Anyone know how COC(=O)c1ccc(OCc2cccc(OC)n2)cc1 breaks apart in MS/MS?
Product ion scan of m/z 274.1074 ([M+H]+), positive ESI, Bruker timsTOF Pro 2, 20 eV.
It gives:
MINOR [0-5%]: 79.055 [C6H7+] 77.040 [C6H5+]
INTERMEDIATE [5-30%]: 123.068 [C7H9NO+] 242.082 [C14H12NO3+]
DOMINANT [30-100%]: 122.061 [C7H8NO+] 274.108 [C15H16NO4+]
